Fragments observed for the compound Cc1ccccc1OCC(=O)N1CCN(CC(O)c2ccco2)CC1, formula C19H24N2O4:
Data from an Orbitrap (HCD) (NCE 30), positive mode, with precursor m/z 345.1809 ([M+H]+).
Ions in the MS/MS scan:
71.060=3
97.076=9 <C5H9N2+>
108.057=4 <C7H8O+>
121.064=6 <C8H9O+>
135.068=3 <C8H9NO+>
136.075=5 <C8H10NO+>
139.086=26 <C7H11N2O+>
148.075=6 <C9H10NO+>
177.079=4 <C10H11NO2+>
177.102=7 <C10H13N2O+>
178.110=8 <C10H14N2O+>
179.117=8 <C10H15N2O+>
191.117=5 <C11H15N2O+>
192.101=4 <C11H14NO2+>
218.117=3 <C13H16NO2+>
220.120=15 <C12H16N2O2+>
245.128=3 <C14H17N2O2+>
247.144=4 <C14H19N2O2+>
284.130=3
327.170=100 <C19H23N2O3+>
